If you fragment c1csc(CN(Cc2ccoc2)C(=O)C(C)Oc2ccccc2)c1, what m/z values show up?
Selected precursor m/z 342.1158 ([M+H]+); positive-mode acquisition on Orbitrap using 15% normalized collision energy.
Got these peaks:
+++, 30-100% at m/z 97.0105 [C5H5S+] / 110.0599 [C6H8NO+] / 177.0368 [C10H9OS+].
++, 5-30% at m/z 56.0494 / 81.0334 [C5H5O+] / 121.0647 [C8H9O+] / 162.0912 [C10H12NO+] / 190.0862 [C11H12NO2+] / 258.1123 [C15H16NO3+] / 342.1156 [C19H20NO3S+].
+, 0-5% at m/z 124.0756 [C7H10NO+] / 149.0418 / 150.0913 [C9H12NO+] / 178.0863 [C10H12NO2+] / 194.0632 [C10H12NOS+] / 230.1175 [C14H16NO2+].
